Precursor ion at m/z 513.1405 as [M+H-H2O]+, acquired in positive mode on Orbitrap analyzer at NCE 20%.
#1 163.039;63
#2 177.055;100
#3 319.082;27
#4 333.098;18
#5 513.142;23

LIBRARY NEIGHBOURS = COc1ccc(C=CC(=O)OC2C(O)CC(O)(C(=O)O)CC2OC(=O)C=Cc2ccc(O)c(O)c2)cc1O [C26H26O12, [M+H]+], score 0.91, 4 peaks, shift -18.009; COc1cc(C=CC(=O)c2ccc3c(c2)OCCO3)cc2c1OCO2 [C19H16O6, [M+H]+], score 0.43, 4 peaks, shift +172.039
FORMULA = C26H26O12
PRECURSOR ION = C26H25O11+
NP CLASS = Shikimates and Phenylpropanoids > Phenylpropanoids (C6-C3) > Cinnamic acids and derivatives
NAME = 4-Caffeoyl-5-feruloylquinic acid
SMILES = COc1cc(C=CC(=O)OC2CC(O)(C(=O)O)CC(O)C2OC(=O)C=Cc2ccc(O)c(O)c2)ccc1O
REPORTED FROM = Coffea canephora
